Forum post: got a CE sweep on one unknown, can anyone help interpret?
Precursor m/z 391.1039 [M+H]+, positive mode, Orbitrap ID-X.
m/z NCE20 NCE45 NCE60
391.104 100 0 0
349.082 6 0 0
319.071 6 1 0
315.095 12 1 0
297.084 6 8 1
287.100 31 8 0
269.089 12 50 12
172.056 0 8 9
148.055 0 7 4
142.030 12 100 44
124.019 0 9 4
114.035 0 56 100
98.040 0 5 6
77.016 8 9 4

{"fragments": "315.095 C17H13F2N2O2+; 287.100 C16H13F2N2O+; 269.089 C16H11F2N2+", "formula": "C18H16F2N4O2S", "smiles": "NC1=NC2(c3cc(NC(=O)c4ccc(F)cn4)ccc3F)COCC2CS1"}
